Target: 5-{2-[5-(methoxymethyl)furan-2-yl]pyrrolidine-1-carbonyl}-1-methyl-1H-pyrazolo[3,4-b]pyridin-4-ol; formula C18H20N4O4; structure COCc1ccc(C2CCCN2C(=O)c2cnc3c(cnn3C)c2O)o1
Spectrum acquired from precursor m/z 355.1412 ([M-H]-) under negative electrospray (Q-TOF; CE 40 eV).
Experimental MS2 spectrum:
dominant | 147.0443 [C9H7O2-] 148.0532 [C7H6N3O-] 180.1030 [C10H14NO2-] 217.0737 [C10H9N4O2-] 355.1434 [C18H19N4O4-]
intermediate | 165.0791 [C7H9N4O-] 175.0389 [C10H7O3-] 191.0575 [C8H7N4O2-] 324.1232 [C17H16N4O3-] 325.1308 [C17H17N4O3-] 327.1111 [C16H15N4O4-]
minor | 120.0442 [C7H6NO-] 173.0462 [C8H5N4O-] 174.0303 [C8H4N3O2-] 243.0888 [C12H11N4O2-] 265.1096 [C15H13N4O-] 296.0917
